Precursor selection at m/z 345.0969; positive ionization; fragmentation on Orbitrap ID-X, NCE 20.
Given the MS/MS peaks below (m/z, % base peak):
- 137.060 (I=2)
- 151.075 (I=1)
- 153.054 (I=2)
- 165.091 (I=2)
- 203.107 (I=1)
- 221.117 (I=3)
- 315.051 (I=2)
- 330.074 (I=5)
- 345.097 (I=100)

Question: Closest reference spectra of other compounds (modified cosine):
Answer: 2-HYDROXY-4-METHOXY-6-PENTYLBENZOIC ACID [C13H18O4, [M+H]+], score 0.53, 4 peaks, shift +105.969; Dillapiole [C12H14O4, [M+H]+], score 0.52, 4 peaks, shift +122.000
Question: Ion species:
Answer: [M+H]+
Question: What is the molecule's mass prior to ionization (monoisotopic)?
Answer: 344.0896
Question: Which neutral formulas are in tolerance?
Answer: C18H16O7 (+0.1 ppm), C19H20O2S2 (-2.5 ppm), C13H25ClO4S2 (+3.9 ppm), C11H18F6O3S (+4.5 ppm); 49 CHNOPSFCl formulas within 5 ppm
Question: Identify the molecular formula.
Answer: C18H16O7
Question: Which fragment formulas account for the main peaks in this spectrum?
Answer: 330.074 C17H14O7+
Question: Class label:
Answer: O-methylated flavonoids
Question: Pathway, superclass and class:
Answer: Shikimates and Phenylpropanoids; Flavonoids
Question: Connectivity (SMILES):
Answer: COc1ccc(-c2cc(=O)c3c(O)c(OC)c(O)c(OC)c3o2)cc1
Question: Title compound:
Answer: Nevadensin
